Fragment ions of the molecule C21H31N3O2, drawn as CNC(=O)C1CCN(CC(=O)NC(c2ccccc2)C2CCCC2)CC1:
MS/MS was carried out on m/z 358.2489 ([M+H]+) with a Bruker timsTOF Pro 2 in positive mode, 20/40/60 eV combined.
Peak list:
strong (>30%): 358.250 [C21H32N3O2+],155.119 [C8H15N2O+],91.055 [C7H7+]. medium (5-30%): 327.207 [C20H27N2O2+],200.140 [C9H18N3O2+],169.098 [C8H13N2O2+],159.118 [C12H15+],126.092 [C7H12NO+],112.077 [C6H10NO+],96.082 [C6H10N+]. weak (<5%): 124.076 [C7H10NO+],117.071 [C9H9+],81.071 [C6H9+].
Ion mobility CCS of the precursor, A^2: 197.2
